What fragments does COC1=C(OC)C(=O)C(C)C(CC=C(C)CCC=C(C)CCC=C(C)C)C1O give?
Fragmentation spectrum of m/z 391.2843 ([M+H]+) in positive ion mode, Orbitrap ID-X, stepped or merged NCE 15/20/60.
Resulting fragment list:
mz:55.0540, I:11, assignment:C4H7+
mz:67.0539, I:19, assignment:C5H7+
mz:69.0696, I:43, assignment:C5H9+
mz:79.0539, I:20, assignment:C6H7+
mz:81.0695, I:73, assignment:C6H9+
mz:91.0539, I:11, assignment:C7H7+
mz:93.0696, I:15, assignment:C7H9+
mz:95.0853, I:25, assignment:C7H11+
mz:109.0645, I:21, assignment:C7H9O+
mz:109.1010, I:16, assignment:C8H13+
mz:123.1167, I:11, assignment:C9H15+
mz:137.0595, I:36, assignment:C8H9O2+
mz:149.1324, I:11, assignment:C11H17+
mz:153.0908, I:12, assignment:C9H13O2+
mz:169.0859, I:100, assignment:C9H13O3+
mz:181.0859, I:79, assignment:C10H13O3+
